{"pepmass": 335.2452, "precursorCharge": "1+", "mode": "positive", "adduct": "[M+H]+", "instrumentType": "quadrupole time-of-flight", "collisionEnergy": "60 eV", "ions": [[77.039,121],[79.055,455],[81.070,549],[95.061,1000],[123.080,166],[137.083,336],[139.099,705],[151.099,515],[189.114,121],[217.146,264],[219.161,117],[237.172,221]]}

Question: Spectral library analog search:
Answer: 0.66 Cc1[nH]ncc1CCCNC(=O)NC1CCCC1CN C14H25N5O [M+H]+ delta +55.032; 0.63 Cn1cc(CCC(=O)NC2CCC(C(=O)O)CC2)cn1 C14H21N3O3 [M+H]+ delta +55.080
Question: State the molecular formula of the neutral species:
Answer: C18H30N4O2
Question: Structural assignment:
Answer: CN(CC1(O)CCCC1)c1cc(N(C)CC2(O)CCCC2)ncn1
